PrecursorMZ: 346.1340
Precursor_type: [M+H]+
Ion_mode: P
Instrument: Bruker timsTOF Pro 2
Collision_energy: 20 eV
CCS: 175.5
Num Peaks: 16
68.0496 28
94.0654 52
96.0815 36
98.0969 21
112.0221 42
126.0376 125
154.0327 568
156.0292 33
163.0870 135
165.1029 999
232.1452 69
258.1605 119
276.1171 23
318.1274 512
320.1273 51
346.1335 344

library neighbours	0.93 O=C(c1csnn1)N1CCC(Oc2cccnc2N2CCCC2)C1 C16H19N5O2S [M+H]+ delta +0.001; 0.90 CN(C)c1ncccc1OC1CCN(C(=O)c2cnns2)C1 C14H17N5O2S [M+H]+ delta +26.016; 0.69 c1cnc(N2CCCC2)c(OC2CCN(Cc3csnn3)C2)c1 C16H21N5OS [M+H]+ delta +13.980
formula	C16H19N5O2S
smiles	C1(Oc2cccnc2N2CCCC2)CCN(C(=O)c2cnns2)C1
